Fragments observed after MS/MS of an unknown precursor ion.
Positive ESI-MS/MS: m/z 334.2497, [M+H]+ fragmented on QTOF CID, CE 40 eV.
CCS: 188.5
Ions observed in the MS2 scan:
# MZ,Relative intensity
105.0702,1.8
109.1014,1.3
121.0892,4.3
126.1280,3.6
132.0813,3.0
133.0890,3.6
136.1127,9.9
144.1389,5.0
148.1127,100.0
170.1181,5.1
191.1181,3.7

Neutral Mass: 333.2416
Precursor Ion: C19H32N3O2+
Fragments: 191.1181 C11H15N2O+, 170.1181 C9H16NO2+, 148.1127 C10H14N+, 144.1389 C8H18NO+, 136.1127 C9H14N+, 133.0890 C9H11N+, 126.1280 C8H16N+, 121.0892 C8H11N+
Formula: C19H31N3O2
Rdbe: 6
Groups: alcohol, aniline nitrogen, urea, benzene ring, piperidine
Smiles: O=C(NCc1ccc(C)cc1N(C)C)N1CCC(CC)(CO)CC1
